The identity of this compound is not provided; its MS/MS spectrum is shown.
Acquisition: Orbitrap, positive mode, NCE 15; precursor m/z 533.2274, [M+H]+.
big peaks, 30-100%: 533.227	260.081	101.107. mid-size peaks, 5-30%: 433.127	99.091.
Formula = C29H27F3N6O
Smiles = Cc1ccc(C(=O)Nc2ccc(CN3CCN(C)CC3)c(C(F)(F)F)c2)cc1C#Cc1cnc2[nH]ncc2c1
